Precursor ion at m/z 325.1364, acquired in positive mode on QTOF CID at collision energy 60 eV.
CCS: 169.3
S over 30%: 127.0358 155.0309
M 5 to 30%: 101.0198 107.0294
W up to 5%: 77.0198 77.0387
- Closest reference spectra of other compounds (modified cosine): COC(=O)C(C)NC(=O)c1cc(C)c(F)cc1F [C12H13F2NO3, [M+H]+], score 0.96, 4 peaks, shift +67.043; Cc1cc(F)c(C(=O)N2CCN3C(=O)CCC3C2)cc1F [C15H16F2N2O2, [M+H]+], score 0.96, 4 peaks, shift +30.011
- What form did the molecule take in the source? [M+H]+
- What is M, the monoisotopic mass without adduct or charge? 324.1285
- Formula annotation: C16H18F2N2O3
- Which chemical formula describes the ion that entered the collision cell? C16H19F2N2O3+
- Which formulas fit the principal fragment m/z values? 155.0309 C8H5F2O+, 127.0358 C7H5F2+, 107.0294 C7H4F+
- What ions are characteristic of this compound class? 77.0387 = phenyl
- What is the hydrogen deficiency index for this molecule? 8
- Structural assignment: Cc1cc(F)c(C(=O)N2CC3COCCC3(C(N)=O)C2)c(F)c1
